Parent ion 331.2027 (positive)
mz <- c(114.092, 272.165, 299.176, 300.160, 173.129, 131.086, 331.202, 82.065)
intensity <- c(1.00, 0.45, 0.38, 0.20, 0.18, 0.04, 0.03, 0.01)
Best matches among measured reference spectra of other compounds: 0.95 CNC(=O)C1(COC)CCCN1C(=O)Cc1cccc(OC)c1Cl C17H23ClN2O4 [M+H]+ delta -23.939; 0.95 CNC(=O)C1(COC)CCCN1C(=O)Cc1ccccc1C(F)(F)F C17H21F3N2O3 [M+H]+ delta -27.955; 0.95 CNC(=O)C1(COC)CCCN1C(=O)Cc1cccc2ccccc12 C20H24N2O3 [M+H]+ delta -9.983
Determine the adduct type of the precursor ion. [M+H]+
Which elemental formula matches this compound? C19H26N2O3
Give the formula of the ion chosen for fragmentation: C19H27N2O3+
Proposed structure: COCC1(C(=O)NC)CCCN1C(=O)Cc1ccc2c(c1)CCC2
Name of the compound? 1-[2-(2,3-dihydro-1H-inden-5-yl)acetyl]-2-(methoxymethyl)-N-methylpyrrolidine-2-carboxamide
Instrument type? Bruker timsTOF Pro 2
Which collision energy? 20 eV
Collision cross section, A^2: 179.6
